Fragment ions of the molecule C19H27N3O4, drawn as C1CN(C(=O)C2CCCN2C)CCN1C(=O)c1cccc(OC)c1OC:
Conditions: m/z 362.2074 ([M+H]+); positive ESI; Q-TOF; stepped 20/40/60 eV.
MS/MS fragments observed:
**Tall, > 30 %** 84.081 [C5H10N+], 362.208 [C19H28N3O4+]
**Medium, 5–30 %** 82.066 [C5H8N+], 165.056 [C9H9O3+]
Ion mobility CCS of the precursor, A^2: 183.5
